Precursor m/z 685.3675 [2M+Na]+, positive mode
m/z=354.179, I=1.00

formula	C18H25N3O3
fragments	354.179 C18H25N3NaO3+
instrument	Bruker timsTOF Pro 2
collision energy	20/40/60 eV combined
ccs	253.3
